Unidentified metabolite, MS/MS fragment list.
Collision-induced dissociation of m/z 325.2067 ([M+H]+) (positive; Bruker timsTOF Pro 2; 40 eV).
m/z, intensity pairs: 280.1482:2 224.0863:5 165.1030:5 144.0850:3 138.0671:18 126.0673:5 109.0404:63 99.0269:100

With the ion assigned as [M+H]+, the free molecule has mass 325.2067 - 1.0073 = 324.1994.
Filtering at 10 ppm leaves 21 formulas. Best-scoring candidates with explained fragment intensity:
C13H29FN4O2S -0.3 ppm, 100%
C16H28N4OS +3.2 ppm, 100%
C13H26F2N4O3 +6.6 ppm, 96%
C9H25FN10S +8.0 ppm, 100%
C13H24N8O2 -8.6 ppm, 97%
The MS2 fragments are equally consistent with C16H28N4OS and with C9H25FN10S; C16H28N4OS is the formula (+3.2 ppm, RDBE 5).
Subformula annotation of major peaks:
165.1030 C9H13N2O+, loss of C7H16N2S
138.0671 C6H8N3O+, loss of C10H21NS
126.0673 C5H8N3O+, loss of C11H21NS
109.0404 C5H5N2O+, loss of C11H24N2S
99.0269 C5H7S+, loss of C11H22N4O
Substructures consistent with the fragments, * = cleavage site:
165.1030 *C(=O)c1cc(C)n(C(C)(C)C)n1
138.0671 *CNC(=O)c1cc(C)n(*)n1
126.0673 *NC(=O)c1cc(C)n(*)n1
109.0404 *C(=O)c1cc(C)n(*)n1
The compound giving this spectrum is 1-tert-butyl-N-{[3-(dimethylamino)thiolan-3-yl]methyl}-5-methyl-1H-pyrazole-3-carboxamide, C16H28N4OS, SMILES Cc1cc(C(=O)NCC2(N(C)C)CCSC2)nn1C(C)(C)C.
